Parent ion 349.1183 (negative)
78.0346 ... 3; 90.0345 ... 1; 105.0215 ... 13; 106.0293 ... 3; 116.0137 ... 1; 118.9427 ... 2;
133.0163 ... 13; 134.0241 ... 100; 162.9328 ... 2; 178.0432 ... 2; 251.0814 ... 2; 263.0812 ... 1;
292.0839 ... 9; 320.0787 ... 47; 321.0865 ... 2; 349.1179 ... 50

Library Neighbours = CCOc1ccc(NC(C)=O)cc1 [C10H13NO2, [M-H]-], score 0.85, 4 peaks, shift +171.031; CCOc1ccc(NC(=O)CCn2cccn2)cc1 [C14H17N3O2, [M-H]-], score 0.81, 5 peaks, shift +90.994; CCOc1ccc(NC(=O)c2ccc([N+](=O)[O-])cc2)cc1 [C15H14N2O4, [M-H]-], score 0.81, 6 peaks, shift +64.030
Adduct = [M-H]-
Candidate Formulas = C10H24FN2O8P (+0.4 ppm), C14H27N2O2PS2 (+1.2 ppm), C18H20F2N2OS (-2.5 ppm), C20H18N2O4 (-3.1 ppm), C14H23ClF4O3 (-4.6 ppm); 41 CHNOPSFCl formulas within 5 ppm
Formula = C20H18N2O4
Smiles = CCOc1cccc(-c2nc3c(c(=O)[nH]2)Cc2cccc(C)c2O3)c1O
Instrument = Orbitrap ID-X, MSn scans merged into one pseudo-MS2
Collision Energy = stepped or merged NCE 20/40/45/60
